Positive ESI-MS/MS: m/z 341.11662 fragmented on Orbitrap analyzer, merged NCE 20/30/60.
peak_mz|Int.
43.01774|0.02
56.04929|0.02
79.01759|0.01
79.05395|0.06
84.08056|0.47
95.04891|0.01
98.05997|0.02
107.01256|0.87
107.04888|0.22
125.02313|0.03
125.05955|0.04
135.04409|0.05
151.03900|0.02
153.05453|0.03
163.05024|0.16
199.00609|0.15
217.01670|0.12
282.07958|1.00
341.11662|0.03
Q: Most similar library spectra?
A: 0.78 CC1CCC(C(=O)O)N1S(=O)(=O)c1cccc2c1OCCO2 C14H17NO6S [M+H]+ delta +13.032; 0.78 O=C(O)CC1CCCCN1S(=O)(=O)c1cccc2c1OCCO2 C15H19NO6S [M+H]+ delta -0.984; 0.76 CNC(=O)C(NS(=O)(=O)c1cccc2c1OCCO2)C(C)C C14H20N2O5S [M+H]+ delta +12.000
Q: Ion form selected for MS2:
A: [M+H]+
Q: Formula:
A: C15H20N2O5S
Q: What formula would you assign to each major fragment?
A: 282.07958 C13H16NO4S+; 199.00609 C8H7O4S+; 107.04888 C7H7O+; 107.01256 C6H3O2+; 84.08056 C5H10N+
Q: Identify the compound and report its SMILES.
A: C1CCN(S(=O)(=O)c2cccc3c2OCCO3)C(C(=O)NC)C1
